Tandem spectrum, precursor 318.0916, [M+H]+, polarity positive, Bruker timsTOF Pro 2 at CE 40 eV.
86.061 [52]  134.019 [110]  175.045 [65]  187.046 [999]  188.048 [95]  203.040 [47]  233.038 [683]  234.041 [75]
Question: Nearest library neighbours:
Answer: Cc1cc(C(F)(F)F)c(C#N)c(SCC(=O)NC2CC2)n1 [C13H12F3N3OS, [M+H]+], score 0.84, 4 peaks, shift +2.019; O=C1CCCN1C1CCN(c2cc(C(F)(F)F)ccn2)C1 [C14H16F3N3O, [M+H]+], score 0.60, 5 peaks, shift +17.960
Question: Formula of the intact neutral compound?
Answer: C15H15N3O3S
Question: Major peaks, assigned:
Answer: 233.038 C11H9N2O2S+, 187.046 C11H9NS+, 175.045 C10H9NS+
Question: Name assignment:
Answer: 1-{2-[4-(4-nitrophenyl)-1,3-thiazol-2-yl]ethyl}pyrrolidin-2-one
Question: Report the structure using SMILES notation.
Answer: O=C1CCCN1CCc1nc(-c2ccc([N+](=O)[O-])cc2)cs1
